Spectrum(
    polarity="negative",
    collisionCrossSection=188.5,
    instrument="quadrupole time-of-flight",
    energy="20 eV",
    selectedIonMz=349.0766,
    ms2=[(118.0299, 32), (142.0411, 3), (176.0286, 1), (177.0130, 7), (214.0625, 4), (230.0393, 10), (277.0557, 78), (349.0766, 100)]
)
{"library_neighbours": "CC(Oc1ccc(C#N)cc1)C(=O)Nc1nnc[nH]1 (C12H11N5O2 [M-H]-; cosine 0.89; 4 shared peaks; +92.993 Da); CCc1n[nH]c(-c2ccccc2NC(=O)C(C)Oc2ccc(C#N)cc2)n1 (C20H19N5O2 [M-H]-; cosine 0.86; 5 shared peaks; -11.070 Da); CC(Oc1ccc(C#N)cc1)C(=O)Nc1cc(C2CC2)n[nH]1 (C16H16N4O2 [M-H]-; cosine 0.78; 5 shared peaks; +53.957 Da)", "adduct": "[M-H]-", "candidate_formulas": "C18H14N4O2S (+0.4 ppm), C10H24ClN2O5PS (+1.9 ppm), C11H19N4O5PS (+7.1 ppm); 116 CHNOPSFCl formulas within 10 ppm", "formula": "C18H14N4O2S", "smiles": "CC(Oc1ccc(C#N)cc1)C(=O)Nc1nc(-c2ccccc2)ns1"}
